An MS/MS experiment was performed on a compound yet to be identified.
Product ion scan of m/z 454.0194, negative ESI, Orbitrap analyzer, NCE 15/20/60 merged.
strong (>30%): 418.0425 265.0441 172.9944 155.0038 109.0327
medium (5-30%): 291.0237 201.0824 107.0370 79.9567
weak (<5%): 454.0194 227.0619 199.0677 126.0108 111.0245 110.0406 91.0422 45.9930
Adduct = [M+Cl]-
Formula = C19H15ClFN3O3S
Name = 4-{[(4-chloroanilino)carbonyl]amino}-N-(4-fluorophenyl)benzenesulfonamide
Smiles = O=C(Nc1ccc(Cl)cc1)Nc1ccc(S(=O)(=O)Nc2ccc(F)cc2)cc1
